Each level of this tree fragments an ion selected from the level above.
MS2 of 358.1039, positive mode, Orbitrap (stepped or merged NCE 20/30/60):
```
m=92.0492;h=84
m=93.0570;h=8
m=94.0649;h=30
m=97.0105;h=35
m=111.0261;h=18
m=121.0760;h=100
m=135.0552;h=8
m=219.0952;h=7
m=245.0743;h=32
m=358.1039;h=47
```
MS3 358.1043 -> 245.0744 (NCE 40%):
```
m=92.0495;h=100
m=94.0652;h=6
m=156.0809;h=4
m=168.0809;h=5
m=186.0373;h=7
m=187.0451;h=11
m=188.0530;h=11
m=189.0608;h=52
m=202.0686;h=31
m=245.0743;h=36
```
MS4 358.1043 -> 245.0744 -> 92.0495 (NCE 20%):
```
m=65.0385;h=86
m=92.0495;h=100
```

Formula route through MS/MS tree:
C18H20N3OS2+ -(C5H7NS)-> C13H13N2OS+ -(C7H7NOS)-> C6H6N+
1. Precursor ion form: [M+H]+
2. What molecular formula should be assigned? C18H19N3OS2
3. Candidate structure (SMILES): O=C(NCc1cccs1)N(CCc1cccs1)Cc1cccnc1
